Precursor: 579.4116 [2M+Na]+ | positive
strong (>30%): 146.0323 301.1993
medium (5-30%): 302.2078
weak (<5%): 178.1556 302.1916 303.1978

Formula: C15H26N4O
Fragments: 301.1993 C15H26N4NaO+; 146.0323 C5H5N3NaO+
Smiles: CC(C)CC1CCCCCN1C(=O)Nc1ccn(C)n1
Instrument: Bruker timsTOF Pro 2
Collision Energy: 60 eV
Ccs: 248.2
